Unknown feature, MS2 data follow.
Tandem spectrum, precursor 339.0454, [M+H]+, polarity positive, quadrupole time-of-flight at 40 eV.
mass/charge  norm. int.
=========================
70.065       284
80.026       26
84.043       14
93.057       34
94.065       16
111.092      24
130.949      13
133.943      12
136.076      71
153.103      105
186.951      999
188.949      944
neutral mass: 338.0378
formula: C13H15BrN4O2
smiles: Cc1cc(C2CCCN2C(=O)c2[nH]nc(C)c2Br)no1
